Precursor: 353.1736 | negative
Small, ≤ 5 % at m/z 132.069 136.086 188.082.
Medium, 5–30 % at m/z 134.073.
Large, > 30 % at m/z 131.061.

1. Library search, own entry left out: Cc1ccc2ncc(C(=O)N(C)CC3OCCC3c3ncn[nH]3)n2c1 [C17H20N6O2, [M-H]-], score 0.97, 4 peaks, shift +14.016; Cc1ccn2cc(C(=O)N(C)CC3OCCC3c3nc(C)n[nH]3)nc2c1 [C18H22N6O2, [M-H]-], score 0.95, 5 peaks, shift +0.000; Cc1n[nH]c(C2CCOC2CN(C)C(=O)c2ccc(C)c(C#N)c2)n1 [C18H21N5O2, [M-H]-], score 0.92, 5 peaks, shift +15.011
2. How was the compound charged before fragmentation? [M-H]-
3. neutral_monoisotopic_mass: 354.1804
4. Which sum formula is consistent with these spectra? C18H22N6O2
5. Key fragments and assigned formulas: 188.082 C10H10N3O-; 134.073 C7H8N3-; 131.061 C8H7N2-
6. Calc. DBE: 11
7. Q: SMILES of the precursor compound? C1CC(c2nc(C)n[nH]2)C(CN(C)C(=O)c2cnc3ccc(C)cn23)O1
8. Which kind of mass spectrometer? Bruker timsTOF Pro 2
9. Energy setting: 40 eV
10. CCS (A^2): 182.5
